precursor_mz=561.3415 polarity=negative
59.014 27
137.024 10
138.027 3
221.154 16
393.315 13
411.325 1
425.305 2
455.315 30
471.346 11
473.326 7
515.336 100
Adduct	[M+HCOO]-
Candidate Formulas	C24H45FN6O5 (-0.5 ppm), C31H48O6 (-3.5 ppm), C22H50FN4O6P (-3.7 ppm); 52 CHNOPSFCl formulas within 5 ppm
Formula	C31H48O6
Class	Steroids and steroid derivatives / Steroid esters
Np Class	Terpenoids; Triterpenoids; Fusidane triterpenoids
Name	fusidic acid
Smiles	CC(=O)OC1CC2(C)C(CC(O)C3C4(C)CCC(O)C(C)C4CCC32C)C1=C(CCC=C(C)C)C(=O)O
Reported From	Escherichia coli
Instrument	Orbitrap ID-X
Collision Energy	NCE 20
